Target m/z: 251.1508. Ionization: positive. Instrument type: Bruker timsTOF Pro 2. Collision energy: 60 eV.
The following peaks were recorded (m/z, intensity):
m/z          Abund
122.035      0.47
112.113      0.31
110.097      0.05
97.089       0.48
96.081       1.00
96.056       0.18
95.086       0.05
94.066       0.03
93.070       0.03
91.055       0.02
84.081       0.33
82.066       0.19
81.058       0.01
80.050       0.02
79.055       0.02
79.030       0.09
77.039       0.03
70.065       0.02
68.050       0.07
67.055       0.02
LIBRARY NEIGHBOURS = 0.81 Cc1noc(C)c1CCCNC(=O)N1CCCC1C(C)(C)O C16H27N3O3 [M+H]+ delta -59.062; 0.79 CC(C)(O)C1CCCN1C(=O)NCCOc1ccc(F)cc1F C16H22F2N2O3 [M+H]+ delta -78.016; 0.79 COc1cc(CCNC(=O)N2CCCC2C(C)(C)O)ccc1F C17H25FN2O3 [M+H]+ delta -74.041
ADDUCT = [M+H]+
FORMULA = C12H18N4O2
SMILES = CC(C)(O)C1CCCN1C(=O)Nc1cccnn1
NAME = 2-(2-hydroxypropan-2-yl)-N-(pyridazin-3-yl)pyrrolidine-1-carboxamide
